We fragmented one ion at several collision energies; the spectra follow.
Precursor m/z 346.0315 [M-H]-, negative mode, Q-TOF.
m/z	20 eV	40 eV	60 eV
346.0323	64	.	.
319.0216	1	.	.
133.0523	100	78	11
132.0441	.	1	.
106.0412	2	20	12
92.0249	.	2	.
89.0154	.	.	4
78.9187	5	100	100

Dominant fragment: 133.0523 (C6H5N4-) at low energy, 78.9187 (Br-) at high energy.
FRAGMENTS: 133.0523 C6H5N4-; 78.9187 Br-
FORMULA: C14H14BrN5O
SMILES: COc1ccc(Br)cc1CNc1ccc2nnc(C)n2n1
